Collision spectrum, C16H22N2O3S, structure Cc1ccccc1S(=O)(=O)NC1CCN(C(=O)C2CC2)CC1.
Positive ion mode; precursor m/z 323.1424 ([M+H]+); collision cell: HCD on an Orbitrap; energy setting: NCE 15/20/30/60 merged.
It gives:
- tall [30-100%]: 69.0332 [C4H5O+]; 84.0805 [C5H10N+]; 152.1069 [C9H14NO+]; 255.1162 [C12H19N2O2S+]; 323.1425 [C16H23N2O3S+]
- medium [5-30%]: 41.0384 [C3H5+]; 55.0540 [C4H7+]; 56.0492 [C3H6N+]; 67.0539 [C5H7+]; 91.0538 [C7H7+]; 110.0598 [C6H8NO+]
- short [0-5%]: 42.0337 [C2H4N+]; 82.0648 [C5H8N+]
